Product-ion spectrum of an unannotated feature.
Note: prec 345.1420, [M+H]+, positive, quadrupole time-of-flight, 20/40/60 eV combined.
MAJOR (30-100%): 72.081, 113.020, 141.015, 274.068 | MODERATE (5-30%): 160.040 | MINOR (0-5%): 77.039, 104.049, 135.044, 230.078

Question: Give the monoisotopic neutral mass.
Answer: 344.1336
Question: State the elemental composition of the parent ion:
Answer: C19H19F2N2O2+
Question: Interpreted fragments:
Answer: 274.068 C15H10F2NO2+, 141.015 C7H3F2O+, 72.081 C4H10N+
Question: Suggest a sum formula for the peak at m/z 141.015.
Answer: C7H3F2O+
Question: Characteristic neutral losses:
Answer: C4H9N (pyrrolidine) to 274.068
Question: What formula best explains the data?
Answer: C19H18F2N2O2
Question: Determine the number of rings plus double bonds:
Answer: 11
Question: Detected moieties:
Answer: amide, benzene ring, pyrrolidine, aryl fluoride
Question: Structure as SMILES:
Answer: C1CCCN1C(=O)c1c(C)cccc1NC(=O)c1cc(F)cc(F)c1
Question: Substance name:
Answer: 3,5-difluoro-N-[3-methyl-2-(pyrrolidine-1-carbonyl)phenyl]benzamide
